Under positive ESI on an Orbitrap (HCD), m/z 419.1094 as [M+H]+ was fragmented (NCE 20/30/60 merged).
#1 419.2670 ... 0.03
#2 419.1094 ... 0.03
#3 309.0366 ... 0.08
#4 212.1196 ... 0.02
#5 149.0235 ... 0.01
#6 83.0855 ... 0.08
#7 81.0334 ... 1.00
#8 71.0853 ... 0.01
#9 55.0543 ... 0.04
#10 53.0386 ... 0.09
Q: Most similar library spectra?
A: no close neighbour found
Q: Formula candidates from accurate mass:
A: C20H22N2O4S2 (+0.1 ppm), C11H21F6N4O2PS (-1.4 ppm), C19H20FN4O2PS (-1.8 ppm), C17H23O10P (-1.8 ppm), C26H12F2N4 (-2.1 ppm); 125 CHNOPSFCl formulas within 5 ppm
Q: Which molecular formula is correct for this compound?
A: C20H22N2O4S2
Q: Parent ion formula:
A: C20H23N2O4S2+
Q: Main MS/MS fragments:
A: 83.0855 C6H11+; 81.0334 C5H5O+; 53.0386 C4H5+
Q: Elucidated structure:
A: CS(=O)(=O)c1ccc2nc(N(Cc3ccco3)C(=O)C3CCCCC3)sc2c1
